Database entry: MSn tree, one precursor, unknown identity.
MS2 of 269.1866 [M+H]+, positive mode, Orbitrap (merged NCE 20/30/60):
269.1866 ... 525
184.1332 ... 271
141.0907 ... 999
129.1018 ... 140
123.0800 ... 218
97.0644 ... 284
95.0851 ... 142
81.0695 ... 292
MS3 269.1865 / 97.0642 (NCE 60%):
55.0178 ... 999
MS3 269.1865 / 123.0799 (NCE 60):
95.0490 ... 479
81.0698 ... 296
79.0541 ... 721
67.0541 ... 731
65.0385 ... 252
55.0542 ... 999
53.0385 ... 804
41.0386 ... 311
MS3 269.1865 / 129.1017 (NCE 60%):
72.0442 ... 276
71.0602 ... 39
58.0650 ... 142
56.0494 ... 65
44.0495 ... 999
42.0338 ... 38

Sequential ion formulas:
C14H25N2O3+, minus C8H16N2O2 gives C6H9O+
C14H25N2O3+, minus C6H14N2O2 gives C8H11O+
C14H25N2O3+, minus C8H12O2 gives C6H13N2O+
- Deduce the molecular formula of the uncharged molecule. C14H24N2O3
- Tentative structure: CCC1C(=O)NCCN1C(=O)CCC1CCCCO1
